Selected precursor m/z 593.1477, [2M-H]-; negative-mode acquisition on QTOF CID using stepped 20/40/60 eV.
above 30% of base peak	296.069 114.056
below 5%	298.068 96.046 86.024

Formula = C14H16ClNO4
Fragments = 296.069 C14H15ClNO4-; 114.056 C5H8NO2-
Smiles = COc1ccc(CC(=O)NC2(C(=O)O)CCC2)c(Cl)c1
Name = 1-[2-(2-chloro-4-methoxyphenyl)acetamido]cyclobutane-1-carboxylic acid
